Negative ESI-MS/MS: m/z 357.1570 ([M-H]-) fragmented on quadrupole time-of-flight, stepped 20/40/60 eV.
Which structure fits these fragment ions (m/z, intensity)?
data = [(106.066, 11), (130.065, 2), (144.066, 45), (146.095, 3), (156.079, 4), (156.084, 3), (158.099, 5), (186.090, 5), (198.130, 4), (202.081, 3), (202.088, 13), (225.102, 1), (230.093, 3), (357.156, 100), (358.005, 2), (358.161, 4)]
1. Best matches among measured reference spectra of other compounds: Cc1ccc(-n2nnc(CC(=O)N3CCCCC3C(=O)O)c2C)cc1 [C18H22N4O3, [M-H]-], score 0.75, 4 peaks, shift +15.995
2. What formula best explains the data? C18H22N4O4
3. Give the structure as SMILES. Cc1ccc(-n2nnc(CC(=O)N3CCOC(CC(=O)O)C3)c2C)cc1
